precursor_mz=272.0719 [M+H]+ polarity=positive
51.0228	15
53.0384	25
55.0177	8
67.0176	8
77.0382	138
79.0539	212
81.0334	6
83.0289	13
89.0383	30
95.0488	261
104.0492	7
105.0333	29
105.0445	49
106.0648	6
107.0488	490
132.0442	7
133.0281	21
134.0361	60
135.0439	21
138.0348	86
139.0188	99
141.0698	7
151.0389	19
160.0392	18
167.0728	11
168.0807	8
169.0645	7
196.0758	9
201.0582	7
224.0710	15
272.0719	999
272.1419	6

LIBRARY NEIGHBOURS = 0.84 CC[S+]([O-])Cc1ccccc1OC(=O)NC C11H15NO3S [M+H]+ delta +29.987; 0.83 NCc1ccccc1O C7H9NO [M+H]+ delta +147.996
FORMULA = C15H10FNO3
FRAGMENTS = 95.0488 C6H7O+; 77.0382 C6H5+
DIAGNOSTIC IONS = 77.0382 = phenyl
CLASS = Organoheterocyclic compounds > Azoles > Oxazoles
NAME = Prinaberel
SMILES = C=Cc1cc(O)cc2nc(-c3ccc(O)c(F)c3)oc12
INSTRUMENT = Orbitrap ID-X
COLLISION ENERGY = stepped or merged NCE 20/60
